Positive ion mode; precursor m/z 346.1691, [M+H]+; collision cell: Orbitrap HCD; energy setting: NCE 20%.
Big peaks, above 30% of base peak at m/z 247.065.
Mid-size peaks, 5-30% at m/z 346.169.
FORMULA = C17H23N5OS
PRECURSOR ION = C17H24N5OS+
FRAGMENTS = 247.065 C11H11N4OS+
RDBE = 9
SMILES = Cc1cc(C)n(-c2cc(SCC(=O)NC3CCCCC3)ncn2)n1
